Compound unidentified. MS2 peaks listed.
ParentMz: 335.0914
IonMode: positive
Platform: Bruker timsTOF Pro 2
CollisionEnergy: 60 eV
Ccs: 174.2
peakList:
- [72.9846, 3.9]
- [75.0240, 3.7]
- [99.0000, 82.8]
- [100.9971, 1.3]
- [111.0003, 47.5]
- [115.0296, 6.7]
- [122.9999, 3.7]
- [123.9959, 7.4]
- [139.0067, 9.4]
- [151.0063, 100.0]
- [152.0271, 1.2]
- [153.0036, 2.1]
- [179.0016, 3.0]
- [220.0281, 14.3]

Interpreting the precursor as [M+H]+ gives M = 335.0914 - 1.0073, i.e. 334.0841 Da.
Searched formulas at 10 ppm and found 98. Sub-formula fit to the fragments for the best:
C11H16FN4O5P -0.3 ppm, 95%
C15H15ClN4O3 +2.6 ppm, 99%
C14H15N4O4P +3.1 ppm, 99%
C13H17ClF2N4S +3.2 ppm, 94%
C13H11F5N4O -3.5 ppm, 96%
C15H15ClN4O3 and C14H15N4O4P explain the fragments about equally well. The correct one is C15H15ClN4O3 (+2.6 ppm, RDBE 10).
How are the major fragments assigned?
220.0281 C10H7ClN3O+, loss of C5H9NO2
111.0003 C6H4Cl+, loss of C9H12N4O3
75.0240 C6H3+, loss of C9H13ClN4O3
Bond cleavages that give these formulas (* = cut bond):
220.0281 *C(=O)c1nc(C)n(-c2ccccc2Cl)n1
111.0003 *c1ccccc1Cl
75.0240 *c1ccccc1*
The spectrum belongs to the C15H15ClN4O3 compound Cc1nc(C(=O)N(CC(=O)O)C2CC2)nn1-c1ccccc1Cl.
